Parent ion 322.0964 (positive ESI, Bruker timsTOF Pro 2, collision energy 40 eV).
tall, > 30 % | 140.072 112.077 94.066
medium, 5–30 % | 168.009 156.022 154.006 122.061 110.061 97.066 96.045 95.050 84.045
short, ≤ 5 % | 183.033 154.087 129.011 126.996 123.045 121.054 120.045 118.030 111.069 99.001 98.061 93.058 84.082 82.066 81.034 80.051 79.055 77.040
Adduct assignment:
[M+H]+
Assigned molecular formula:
C15H16ClN3O3
Molecular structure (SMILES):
COc1c(Cl)cccc1-c1noc(CCC2CCC(=O)N2)n1
